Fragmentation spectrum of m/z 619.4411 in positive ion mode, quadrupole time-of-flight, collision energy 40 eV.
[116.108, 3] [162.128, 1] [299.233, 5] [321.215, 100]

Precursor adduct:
[2M+Na]+
Neutral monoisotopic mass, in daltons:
298.2256
Elemental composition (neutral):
C16H30N2O3
Note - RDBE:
3
Enter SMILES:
COC1CCC(NC(=O)NC2CCC(OC(C)C)CC2)C1
